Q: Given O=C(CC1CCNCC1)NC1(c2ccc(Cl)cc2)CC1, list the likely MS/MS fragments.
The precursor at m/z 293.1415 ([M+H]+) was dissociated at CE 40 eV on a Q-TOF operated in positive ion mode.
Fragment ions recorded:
80.0506 6 C5H6N+
82.0662 100 C5H8N+
83.0504 16 C5H7O+
98.0975 2 C6H12N+
115.0553 20 C9H7+
116.0630 24 C9H8+
126.0918 26 C7H12NO+
151.0318 21 C9H8Cl+
168.0582 32 C9H11ClN+
